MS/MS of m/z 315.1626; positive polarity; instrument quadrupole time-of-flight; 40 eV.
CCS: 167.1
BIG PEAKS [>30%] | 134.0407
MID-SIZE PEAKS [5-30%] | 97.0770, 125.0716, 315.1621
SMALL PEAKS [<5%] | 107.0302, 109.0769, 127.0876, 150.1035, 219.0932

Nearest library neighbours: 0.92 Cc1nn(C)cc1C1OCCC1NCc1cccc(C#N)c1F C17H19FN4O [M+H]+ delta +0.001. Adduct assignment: [M+H]+. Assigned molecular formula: C17H19FN4O. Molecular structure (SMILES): Cc1nn(C)cc1C1OCCC1NCc1ccc(F)c(C#N)c1.
